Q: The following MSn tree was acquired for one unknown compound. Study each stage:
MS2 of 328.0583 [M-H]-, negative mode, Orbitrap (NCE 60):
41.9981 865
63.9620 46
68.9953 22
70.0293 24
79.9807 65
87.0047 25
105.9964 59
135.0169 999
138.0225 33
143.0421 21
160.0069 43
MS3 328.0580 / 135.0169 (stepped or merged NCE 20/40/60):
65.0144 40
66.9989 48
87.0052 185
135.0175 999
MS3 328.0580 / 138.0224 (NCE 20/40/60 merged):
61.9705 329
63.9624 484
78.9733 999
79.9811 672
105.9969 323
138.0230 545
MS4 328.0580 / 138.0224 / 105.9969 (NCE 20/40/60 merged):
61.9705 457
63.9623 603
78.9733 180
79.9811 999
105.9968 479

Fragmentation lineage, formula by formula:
C10H13F3N3O4S-, minus C6H11NO4S gives C4H2F3N2-
C10H13F3N3O4S-, minus C7H5F3N2O gives C3H8NO3S-, minus CH4O gives C2H4NO2S-
- What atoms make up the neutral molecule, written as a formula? C10H14F3N3O4S
- Deduced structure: COCCS(=O)(=O)NC(=O)C(C)n1ccc(C(F)(F)F)n1
